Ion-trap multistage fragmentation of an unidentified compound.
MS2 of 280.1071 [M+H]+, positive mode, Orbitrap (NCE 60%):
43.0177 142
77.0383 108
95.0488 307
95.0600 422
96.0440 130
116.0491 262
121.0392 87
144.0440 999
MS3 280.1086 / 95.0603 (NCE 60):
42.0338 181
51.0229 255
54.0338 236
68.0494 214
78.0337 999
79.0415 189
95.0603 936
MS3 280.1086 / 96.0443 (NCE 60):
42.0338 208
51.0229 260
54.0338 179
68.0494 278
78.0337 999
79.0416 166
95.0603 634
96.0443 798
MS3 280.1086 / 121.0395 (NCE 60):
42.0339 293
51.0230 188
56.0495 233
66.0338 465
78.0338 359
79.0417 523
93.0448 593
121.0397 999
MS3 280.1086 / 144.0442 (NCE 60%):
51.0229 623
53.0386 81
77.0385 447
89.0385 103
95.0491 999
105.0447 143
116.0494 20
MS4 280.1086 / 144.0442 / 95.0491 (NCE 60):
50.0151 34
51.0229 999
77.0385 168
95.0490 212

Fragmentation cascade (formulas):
C16H14N3O2+, minus C11H7NO2 gives C5H7N2+
C16H14N3O2+, minus C10H9NO gives C6H5N2O+
C16H14N3O2+, minus C7H8N2O gives C9H6NO+
Provide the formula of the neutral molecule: C16H13N3O2. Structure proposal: Cc1onc(-c2ccccc2)c1C(=O)Nc1ccncc1.
